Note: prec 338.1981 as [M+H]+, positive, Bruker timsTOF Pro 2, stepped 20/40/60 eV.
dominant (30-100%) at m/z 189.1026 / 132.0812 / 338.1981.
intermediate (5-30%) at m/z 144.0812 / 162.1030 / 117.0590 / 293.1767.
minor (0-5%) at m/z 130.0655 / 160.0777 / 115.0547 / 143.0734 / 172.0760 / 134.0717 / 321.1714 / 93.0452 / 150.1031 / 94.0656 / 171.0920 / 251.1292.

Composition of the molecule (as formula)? C19H23N5O
SMILES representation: NC(=O)C1CCN(Cc2nnc(C3CC3)n2C2CC2)c2ccccc21
